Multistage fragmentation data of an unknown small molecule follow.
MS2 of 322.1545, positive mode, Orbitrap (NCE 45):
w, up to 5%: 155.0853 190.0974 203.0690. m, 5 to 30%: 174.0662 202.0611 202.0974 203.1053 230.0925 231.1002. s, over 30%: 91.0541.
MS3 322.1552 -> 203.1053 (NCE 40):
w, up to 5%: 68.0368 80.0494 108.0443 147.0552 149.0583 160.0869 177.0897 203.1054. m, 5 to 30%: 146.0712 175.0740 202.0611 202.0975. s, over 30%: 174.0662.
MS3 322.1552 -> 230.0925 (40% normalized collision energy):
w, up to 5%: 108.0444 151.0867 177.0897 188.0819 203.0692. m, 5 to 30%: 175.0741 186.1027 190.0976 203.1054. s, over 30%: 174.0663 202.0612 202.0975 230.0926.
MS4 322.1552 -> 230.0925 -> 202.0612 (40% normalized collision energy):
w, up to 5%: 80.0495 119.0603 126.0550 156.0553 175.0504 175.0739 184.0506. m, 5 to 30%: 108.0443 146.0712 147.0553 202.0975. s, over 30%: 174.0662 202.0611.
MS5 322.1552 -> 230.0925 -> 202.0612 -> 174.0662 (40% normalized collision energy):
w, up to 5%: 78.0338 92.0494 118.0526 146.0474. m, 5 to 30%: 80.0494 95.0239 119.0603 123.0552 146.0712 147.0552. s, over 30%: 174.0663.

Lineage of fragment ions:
C19H20N3O2+ -(C8H7O)-> C11H13N3O+
C19H20N3O2+ -(C7H8)-> C12H12N3O2+ -(C2H4)-> C10H8N3O2+ -(CO)-> C9H8N3O+
1. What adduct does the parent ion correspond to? [M+H]+
2. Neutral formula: C19H19N3O2
3. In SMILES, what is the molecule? CCn1ccnc(Nc2ccc(OCc3ccccc3)cc2)c1=O
